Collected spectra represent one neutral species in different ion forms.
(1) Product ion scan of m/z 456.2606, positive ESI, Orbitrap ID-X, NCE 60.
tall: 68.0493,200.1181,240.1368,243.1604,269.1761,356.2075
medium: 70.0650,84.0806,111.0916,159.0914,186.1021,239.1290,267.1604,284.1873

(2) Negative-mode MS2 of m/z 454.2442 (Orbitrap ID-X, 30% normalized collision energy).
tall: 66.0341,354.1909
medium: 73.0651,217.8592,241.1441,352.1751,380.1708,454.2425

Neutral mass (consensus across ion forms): 455.2533 from 456.2606 as [M+H]+; 455.2515 from 454.2442 as [M-H]-
{"formula": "C24H33N5O4", "fragments": "from the [M-H]- precursor, 380.1708 C20H22N5O3-; 354.1909 C19H24N5O2-; 352.1751 C19H22N5O2-; 73.0651 C4H9O-; 66.0341 C4H4N-", "smiles": "Cc1cc(N2CCN(C3CC(C(=O)O)N(C(=O)OC(C)(C)C)C3)CC2)n(-c2ccccc2)n1"}
